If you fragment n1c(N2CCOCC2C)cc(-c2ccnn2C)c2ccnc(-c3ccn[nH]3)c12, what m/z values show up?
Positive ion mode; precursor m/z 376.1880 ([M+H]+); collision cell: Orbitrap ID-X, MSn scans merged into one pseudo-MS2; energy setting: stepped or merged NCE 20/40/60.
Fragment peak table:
#M/Z	Height	annotation
376.1885	999	C20H22N7O+
277.1202	317	C15H13N6+
318.1466	204	C17H16N7+
205.0762	144
274.1095	111	C16H12N5+
276.1248	106	C16H14N5+
249.1135	99	C15H13N4+
291.1329	94
290.1398	81	C17H16N5+
264.1146	78
206.0844	78
248.1051	63
247.0985	60	C15H11N4+
235.0971	49	C14H11N4+
288.1251	46	C17H14N5+
250.1087	46	C14H12N5+
208.0874	45	C13H10N3+
263.1288	44	C16H15N4+
219.0917	41
